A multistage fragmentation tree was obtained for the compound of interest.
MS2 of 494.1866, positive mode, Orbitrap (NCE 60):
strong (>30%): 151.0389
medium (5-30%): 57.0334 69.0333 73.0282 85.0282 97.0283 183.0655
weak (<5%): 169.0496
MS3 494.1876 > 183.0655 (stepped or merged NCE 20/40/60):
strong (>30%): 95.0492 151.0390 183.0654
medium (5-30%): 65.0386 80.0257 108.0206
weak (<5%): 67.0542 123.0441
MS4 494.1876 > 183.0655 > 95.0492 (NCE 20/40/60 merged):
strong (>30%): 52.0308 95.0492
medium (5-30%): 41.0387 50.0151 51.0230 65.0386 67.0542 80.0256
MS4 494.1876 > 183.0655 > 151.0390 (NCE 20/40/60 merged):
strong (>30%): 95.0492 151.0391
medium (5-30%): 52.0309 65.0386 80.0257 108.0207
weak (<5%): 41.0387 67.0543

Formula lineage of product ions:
C20H32NO13+ -(C11H21NO9)-> C9H11O4+ -(C3H4O3)-> C6H7O+
C20H32NO13+ -(C11H21NO9)-> C9H11O4+ -(CH4O)-> C8H7O3+
Adduct	[M+NH4]+
Formula	C20H28O13
Smiles	COC(=O)c1ccc(OC)cc1OC1OC(COC2OCC(O)C(O)C2O)C(O)C(O)C1O
Name	Primeverin
